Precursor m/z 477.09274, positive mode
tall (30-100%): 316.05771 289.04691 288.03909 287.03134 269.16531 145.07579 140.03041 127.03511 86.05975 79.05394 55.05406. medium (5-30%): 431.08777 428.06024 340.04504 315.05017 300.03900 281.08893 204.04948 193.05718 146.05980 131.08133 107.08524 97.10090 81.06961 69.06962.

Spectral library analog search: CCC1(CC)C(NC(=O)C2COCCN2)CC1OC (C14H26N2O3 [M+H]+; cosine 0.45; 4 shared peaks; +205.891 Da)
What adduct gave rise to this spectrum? [M+H]+
Which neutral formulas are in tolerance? C16H26ClFN2O7S2 (+0.1 ppm), C25H15ClF2N4O2 (+0.6 ppm), C19H13N10O4P (-0.9 ppm), C18H22F5O5PS (+1.9 ppm), C26H16N6S2 (-4.9 ppm); 239 CHNOPSFCl formulas within 5 ppm
Elemental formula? C25H15ClF2N4O2
Contained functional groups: carboxylic acid, aniline nitrogen, benzene ring, pyrimidine, aryl fluoride, aryl chloride
Proposed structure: O=C(O)c1ccc(Nc2ncc3c(n2)-c2ccc(Cl)cc2C(c2c(F)cccc2F)=NC3)cc1
Which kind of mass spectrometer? Orbitrap ID-X
Which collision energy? NCE 60%
